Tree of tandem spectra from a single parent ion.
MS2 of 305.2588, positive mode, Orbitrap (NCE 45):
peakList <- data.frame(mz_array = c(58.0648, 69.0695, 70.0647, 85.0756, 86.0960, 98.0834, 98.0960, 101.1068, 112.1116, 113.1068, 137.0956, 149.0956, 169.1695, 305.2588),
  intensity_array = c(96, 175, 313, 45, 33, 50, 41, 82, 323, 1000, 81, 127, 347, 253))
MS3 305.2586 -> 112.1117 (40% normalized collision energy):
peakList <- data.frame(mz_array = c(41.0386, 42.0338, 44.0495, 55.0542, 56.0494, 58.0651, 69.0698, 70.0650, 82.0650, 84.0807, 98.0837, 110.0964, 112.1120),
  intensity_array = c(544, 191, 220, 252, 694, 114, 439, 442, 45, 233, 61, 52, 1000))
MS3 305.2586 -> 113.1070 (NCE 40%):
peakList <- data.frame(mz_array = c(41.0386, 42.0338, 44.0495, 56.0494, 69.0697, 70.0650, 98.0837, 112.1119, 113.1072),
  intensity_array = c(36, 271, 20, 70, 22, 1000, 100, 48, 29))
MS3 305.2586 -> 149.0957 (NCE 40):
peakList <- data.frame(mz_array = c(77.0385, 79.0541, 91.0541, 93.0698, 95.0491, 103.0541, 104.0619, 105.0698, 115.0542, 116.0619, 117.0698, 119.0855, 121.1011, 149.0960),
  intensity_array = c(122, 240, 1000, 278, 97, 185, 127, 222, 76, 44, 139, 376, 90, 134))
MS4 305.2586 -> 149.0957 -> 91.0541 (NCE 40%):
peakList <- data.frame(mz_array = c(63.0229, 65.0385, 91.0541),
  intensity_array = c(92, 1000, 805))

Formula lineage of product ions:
C19H33N2O+ -(C12H19NO)-> C7H14N+
C19H33N2O+ -(C13H20O)-> C6H13N2+
C19H33N2O+ -(C9H20N2)-> C10H13O+ -(C3H6O)-> C7H7+
ADDUCT: [M+H]+
FORMULA: C19H32N2O
NAME: 5-(4-methyl-1-piperazinyl)pentyl 2,3,6-trimethylphenyl ether
SMILES: Cc1ccc(C)c(OCCCCCN2CCN(C)CC2)c1C
